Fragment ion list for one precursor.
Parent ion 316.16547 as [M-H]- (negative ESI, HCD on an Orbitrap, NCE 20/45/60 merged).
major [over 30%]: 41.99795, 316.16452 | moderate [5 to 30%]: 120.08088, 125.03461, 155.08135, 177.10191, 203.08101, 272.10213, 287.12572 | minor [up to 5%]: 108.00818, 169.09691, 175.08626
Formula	C17H23N3O3
Smiles	CCC1(CC)NC(=O)N(CC(=O)Nc2cc(C)cc(C)c2)C1=O
